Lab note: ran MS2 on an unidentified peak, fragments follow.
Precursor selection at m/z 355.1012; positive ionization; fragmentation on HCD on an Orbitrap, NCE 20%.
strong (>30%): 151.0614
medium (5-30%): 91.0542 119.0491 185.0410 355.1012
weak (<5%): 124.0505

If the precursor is [M+H]+, then M = 355.1012 - 1.0073 = 354.0939 Da.
Taking C15H13F3N4O3 from the 60 candidates at 5 ppm (-0.1 ppm error, RDBE 10).
Fragment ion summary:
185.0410 C9H7F2O2+, loss of C6H7FN4O
151.0614 C6H7N4O+, loss of C9H7F3O2
119.0491 C8H7O+, loss of C7H7F3N4O2
91.0542 C7H7+, loss of C8H7F3N4O3; benzyl/tropylium
Product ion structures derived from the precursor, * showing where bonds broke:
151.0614 *Nc1ncnc2onc(C)c12
119.0491 *c1ccccc1C(*)CO
What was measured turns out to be Cc1noc2ncnc(NC(CO)c3ccccc3OC(F)(F)F)c12, i.e. C15H13F3N4O3.
